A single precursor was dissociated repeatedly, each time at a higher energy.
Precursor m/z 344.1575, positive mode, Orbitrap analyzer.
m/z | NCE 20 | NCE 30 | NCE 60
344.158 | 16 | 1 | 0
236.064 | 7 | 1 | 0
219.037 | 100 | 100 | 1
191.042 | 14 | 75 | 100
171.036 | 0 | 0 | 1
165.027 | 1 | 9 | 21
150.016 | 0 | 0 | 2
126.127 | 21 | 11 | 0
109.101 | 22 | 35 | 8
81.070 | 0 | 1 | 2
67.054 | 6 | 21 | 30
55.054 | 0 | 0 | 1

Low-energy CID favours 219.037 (C8H6F3N2O2+), whereas high-energy CID favours 191.042 (C7H6F3N2O+).
- Precursor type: [M+H]+
- Write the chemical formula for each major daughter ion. 219.037 C8H6F3N2O2+, 191.042 C7H6F3N2O+, 165.027 C5H4F3N2O+, 126.127 C8H16N+, 109.101 C8H13+, 67.054 C5H7+
- What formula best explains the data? C16H20F3N3O2
- Inferred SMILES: CC(C(=O)NCCC1=CCCCC1)n1nc(C(F)(F)F)ccc1=O
